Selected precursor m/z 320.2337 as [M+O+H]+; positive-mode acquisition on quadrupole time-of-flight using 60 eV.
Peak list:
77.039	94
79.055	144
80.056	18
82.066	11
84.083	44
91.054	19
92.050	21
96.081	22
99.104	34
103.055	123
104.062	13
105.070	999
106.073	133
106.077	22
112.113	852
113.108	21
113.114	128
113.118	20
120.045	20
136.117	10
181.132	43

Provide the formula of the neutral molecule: C18H29N3O. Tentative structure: Cc1cccc(CNC(=O)NCCCN2CCCC(C)C2)c1.
